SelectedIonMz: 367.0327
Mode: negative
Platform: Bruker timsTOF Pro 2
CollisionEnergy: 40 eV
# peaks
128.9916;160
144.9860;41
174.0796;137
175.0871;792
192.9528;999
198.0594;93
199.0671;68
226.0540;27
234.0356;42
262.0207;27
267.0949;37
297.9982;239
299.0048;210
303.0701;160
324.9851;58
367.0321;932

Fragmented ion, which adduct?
[M-H]-
Formula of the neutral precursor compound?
C16H14ClFN2O3S
Structure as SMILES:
O=C(Nc1ccc(NS(=O)(=O)c2ccc(F)c(Cl)c2)cc1)C1CC1
